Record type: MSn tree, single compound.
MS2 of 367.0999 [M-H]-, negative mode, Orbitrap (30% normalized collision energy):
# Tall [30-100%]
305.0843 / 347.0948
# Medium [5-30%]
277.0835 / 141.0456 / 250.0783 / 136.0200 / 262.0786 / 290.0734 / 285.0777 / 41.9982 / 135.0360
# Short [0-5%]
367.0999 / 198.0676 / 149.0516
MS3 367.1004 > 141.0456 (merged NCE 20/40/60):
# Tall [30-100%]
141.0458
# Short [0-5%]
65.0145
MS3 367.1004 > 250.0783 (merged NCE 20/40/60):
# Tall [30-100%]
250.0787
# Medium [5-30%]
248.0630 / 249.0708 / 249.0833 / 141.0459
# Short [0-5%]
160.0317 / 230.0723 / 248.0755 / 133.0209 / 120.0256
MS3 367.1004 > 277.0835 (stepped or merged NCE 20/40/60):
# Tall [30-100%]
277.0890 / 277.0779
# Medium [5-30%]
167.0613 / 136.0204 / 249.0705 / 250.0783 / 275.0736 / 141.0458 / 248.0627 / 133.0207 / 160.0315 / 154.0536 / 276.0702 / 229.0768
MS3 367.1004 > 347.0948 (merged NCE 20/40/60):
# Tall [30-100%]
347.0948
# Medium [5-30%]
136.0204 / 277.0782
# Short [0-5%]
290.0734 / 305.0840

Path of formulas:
C19H13F2N4O2- -(C10H8F2N2O2)-> C9H5N2-
C19H13F2N4O2- -(FH)-> C19H12FN4O2-
Based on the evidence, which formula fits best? C19H14F2N4O2. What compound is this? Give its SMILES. Cc1nnc(-c2cc3ccccc3n2CC(=O)Nc2ccc(F)cc2F)o1.
